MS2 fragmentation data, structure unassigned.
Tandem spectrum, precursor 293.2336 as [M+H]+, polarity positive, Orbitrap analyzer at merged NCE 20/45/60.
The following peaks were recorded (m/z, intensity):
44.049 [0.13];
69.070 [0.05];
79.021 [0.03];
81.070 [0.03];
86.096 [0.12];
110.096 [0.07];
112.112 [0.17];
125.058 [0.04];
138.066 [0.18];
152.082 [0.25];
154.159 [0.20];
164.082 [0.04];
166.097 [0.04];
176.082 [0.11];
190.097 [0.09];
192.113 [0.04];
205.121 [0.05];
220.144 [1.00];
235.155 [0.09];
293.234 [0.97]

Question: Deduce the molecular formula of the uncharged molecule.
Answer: C16H28N4O
Question: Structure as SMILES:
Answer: COc1c(C)ncnc1N1CCC(CN(C)C(C)C)CC1
